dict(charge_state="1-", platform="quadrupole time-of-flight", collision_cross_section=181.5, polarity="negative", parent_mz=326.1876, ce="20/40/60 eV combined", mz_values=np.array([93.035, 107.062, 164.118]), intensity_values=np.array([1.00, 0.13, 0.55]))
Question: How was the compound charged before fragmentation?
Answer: [M-H]-
Question: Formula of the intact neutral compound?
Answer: C19H25N3O2
Question: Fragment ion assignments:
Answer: 164.118 C9H14N3-, 107.062 C6H7N2-, 93.035 C6H5O-
Question: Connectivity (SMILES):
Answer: C1CCC(c2cc(C)[nH]n2)CN1C(=O)CCCOc1ccccc1
